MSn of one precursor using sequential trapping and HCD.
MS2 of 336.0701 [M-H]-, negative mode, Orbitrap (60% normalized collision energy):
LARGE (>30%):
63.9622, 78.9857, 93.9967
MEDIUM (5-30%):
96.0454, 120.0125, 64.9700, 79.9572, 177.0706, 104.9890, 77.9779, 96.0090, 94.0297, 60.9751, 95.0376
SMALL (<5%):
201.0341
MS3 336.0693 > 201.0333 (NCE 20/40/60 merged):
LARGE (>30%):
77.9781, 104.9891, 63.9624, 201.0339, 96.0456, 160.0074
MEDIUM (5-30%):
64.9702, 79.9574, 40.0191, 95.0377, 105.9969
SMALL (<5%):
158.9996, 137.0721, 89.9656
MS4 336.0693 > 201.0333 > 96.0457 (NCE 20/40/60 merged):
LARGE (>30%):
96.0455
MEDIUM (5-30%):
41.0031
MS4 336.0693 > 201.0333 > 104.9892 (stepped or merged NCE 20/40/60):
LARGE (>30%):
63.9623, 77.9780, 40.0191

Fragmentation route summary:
C11H18N3O5S2- -(C4H9NO2S)-> C7H9N2O3S- -(C2H3NO2S)-> C5H6NO-
C11H18N3O5S2- -(C4H9NO2S)-> C7H9N2O3S- -(C5H6NO)-> C2H3NO2S-
{"formula": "C11H19N3O5S2", "smiles": "Cc1cc(CS(=O)(=O)N2CCN(S(C)(=O)=O)C(C)C2)on1"}
